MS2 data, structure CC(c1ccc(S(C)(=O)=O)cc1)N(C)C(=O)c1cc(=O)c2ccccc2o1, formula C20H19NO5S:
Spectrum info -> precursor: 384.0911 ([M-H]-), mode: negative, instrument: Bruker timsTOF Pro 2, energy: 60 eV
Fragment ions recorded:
above 30% of base peak	128.063 / 145.030 / 185.084
5-30%	93.033 / 106.041 / 121.054 / 142.042 / 165.004 / 166.009 / 185.089 / 192.025 / 199.061 / 199.065 / 215.057 / 220.085 / 248.086
